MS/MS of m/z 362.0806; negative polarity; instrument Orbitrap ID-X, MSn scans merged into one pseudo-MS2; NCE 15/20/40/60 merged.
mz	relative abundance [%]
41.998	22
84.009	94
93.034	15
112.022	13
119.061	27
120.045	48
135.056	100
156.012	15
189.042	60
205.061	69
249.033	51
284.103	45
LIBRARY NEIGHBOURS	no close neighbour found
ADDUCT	[M-H]-
FORMULA	C16H17N3O5S
PRECURSOR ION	C16H16N3O5S-
DIAGNOSTIC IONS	41.998 = cyanate
RDBE	10
SMILES	CC1=C(C(=O)O)N2C(=O)C(NC(=O)C(N)c3ccc(O)cc3)C2SC1
NAME	cefadroxil
